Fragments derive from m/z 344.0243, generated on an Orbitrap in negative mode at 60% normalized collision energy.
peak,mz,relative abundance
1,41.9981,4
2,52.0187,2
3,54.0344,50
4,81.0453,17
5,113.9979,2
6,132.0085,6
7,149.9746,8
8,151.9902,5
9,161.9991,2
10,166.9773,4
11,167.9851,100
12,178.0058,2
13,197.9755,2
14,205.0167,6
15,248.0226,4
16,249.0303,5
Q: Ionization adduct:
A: [M-H]-
Q: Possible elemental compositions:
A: C8H11Cl2F2N7O2 (-1.0 ppm), C11H10Cl2FN7O (+2.3 ppm), C12H10F2N3O5P (-3.0 ppm), C13H10ClF2N3O4 (-3.5 ppm), C10H13F2NO8S (-4.1 ppm); 55 CHNOPSFCl formulas within 5 ppm
Q: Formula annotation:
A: C13H10ClF2N3O4
Q: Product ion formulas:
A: 248.0226 C11H7ClN3O2-, 167.9851 C7H3ClNO2-, 166.9773 C7H2ClNO2-, 151.9902 C7H3ClNO-, 149.9746 C7HClNO-, 132.0085 C7H2NO2-, 81.0453 C4H5N2-, 41.9981 CNO-
Q: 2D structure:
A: Cn1ncc(C(=O)O)c1C(=O)Nc1ccc(OC(F)F)c(Cl)c1
